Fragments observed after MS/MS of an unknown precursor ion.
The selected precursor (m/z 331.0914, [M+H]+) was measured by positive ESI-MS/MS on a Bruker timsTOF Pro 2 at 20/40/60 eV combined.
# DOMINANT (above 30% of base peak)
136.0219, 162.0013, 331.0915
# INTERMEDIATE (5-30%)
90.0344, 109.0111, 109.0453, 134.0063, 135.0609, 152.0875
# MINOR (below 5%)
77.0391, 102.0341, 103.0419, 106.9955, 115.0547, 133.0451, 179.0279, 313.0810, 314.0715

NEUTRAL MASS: 330.0838
PRECURSOR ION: C17H16FN2O2S+
DIAGNOSTIC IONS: 109.0453 = fluorobenzyl
FORMULA: C17H15FN2O2S
RDBE: 11
GROUPS: amide; alcohol; benzene ring; aryl fluoride
SMILES: O=C(NC(CO)Cc1cccc(F)c1)c1snc2ccccc12
